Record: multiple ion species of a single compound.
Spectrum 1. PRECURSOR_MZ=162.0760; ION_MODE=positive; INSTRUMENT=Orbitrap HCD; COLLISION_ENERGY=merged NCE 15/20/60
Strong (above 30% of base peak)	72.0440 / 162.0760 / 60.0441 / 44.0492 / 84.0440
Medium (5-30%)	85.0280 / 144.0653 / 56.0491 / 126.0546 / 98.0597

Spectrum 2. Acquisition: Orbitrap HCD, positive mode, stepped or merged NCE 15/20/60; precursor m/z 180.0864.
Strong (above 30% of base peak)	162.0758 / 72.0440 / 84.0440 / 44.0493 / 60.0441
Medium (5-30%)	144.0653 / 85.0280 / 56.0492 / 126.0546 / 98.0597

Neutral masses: 179.0793 from 162.0760 as [M+H-H2O]+, 179.0791 from 180.0864 as [M+H]+.
Formula	C6H13NO5
Fragments	from the [M+H]+ precursor, 162.0758 C6H12NO4+; 84.0440 C4H6NO+; 72.0440 C3H6NO+; 60.0441 C2H6NO+; 44.0493 C2H6N+
Smiles	NC(C(O)C=O)C(O)C(O)CO
Name	Kanosamine
